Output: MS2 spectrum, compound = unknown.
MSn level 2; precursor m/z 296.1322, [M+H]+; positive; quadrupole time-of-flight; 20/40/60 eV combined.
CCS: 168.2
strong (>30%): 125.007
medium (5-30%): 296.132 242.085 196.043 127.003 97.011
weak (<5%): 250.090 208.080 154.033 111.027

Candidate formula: C15H21NO3S
Q: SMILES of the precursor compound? CCOC(=O)CCN(CC1CC1)C(=O)c1ccc(C)s1
